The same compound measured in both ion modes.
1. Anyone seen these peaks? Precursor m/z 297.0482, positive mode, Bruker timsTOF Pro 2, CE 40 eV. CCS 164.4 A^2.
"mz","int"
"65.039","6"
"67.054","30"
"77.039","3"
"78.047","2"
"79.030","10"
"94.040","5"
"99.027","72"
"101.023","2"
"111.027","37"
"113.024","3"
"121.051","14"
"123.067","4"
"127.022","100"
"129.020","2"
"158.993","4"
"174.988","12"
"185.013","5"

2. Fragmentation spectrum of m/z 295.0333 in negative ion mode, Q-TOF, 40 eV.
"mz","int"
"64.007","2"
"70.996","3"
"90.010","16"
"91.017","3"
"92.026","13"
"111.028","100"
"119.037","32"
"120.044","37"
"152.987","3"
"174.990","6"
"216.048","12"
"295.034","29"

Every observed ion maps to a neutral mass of 296.0409 from 297.0482 as [M+H]+, 296.0406 from 295.0333 as [M-H]-.
Molecular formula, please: C11H12N4O2S2. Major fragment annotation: from the [M-H]- precursor, 174.990 C6H7O2S2-, 119.037 C5H3N4-, 111.028 C6H7S-, 92.026 C4H2N3-, 90.010 C4N3-. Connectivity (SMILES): Cc1cc(S(=O)(=O)Nc2c(C#N)cnn2C)sc1C. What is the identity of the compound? N-(4-cyano-1-methyl-1H-pyrazol-5-yl)-4,5-dimethylthiophene-2-sulfonamide.
